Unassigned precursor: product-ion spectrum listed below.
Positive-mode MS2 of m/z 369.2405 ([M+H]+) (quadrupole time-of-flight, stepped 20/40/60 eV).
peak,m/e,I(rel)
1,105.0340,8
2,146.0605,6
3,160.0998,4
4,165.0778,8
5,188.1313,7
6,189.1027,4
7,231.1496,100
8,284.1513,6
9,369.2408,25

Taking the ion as [M+H]+, the neutral mass is 369.2405 - 1.0073 = 368.2332 Da.
35 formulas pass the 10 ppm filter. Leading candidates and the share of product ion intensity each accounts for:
C17H29FN6O2 -1.0 ppm, 96%
C20H28N6O +2.1 ppm, 100%
C18H33N4O2P -2.4 ppm, 96%
Selected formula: C20H28N6O (error +2.1 ppm, RDBE 10).
Given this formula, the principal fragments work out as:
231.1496 C14H19N2O+, loss of C6H10N4
188.1313 C12H16N2+, loss of C8H13N4O
165.0778 C7H9N4O+, loss of C13H20N2
146.0605 C9H8NO+, loss of C11H21N5
105.0340 C7H5O+, loss of C13H24N6; benzoyl
Correct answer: CC(C)N1CCN(c2ccc(C(=O)Nc3nnc(C4CC4)n3C)cc2)CC1 with formula C20H28N6O
